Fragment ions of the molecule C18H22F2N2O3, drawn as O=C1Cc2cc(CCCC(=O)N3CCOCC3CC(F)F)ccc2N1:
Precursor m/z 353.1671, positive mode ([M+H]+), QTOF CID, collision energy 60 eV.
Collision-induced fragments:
[70.0288,9] / [91.0545,19] / [117.0575,12] / [118.0652,59] / [128.0625,10] / [129.0700,21] / [131.0733,13] / [132.0810,38] / [146.0602,100] / [146.0966,17] / [156.0810,36] / [160.0755,29]
Collision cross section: 180.1
